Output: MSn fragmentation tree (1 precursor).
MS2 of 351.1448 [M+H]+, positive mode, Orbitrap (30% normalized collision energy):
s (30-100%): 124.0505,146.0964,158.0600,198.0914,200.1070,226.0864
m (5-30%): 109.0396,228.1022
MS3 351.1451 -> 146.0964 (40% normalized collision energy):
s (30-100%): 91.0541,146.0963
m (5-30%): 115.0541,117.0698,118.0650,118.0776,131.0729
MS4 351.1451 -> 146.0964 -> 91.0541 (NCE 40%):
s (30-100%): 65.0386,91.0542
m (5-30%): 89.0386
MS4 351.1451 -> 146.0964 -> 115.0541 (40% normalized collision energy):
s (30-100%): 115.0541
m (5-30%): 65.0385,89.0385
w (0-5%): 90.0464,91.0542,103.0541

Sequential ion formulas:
C19H19N4O3+ -(C9H7N3O3)-> C10H12N+ -(C3H5N)-> C7H7+
C19H19N4O3+ -(C9H7N3O3)-> C10H12N+ -(CH5N)-> C9H7+
Formula	C19H18N4O3
Smiles	Cc1nc(-c2noc(C3CC(=O)N(c4ccc5c(c4)CCC5)C3)n2)co1
